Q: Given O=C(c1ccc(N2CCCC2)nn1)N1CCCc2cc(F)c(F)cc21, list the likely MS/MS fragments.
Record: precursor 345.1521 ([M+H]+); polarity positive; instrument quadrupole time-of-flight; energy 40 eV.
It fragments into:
77.039:5[C6H5+] 81.045:5[C4H5N2+] 104.050:5 120.081:58 121.080:11 131.061:18[C8H7N2+] 148.076:69 168.026:4[C8H4F2NO+] 176.082:100[C9H10N3O+] 345.154:10[C18H19F2N4O+]
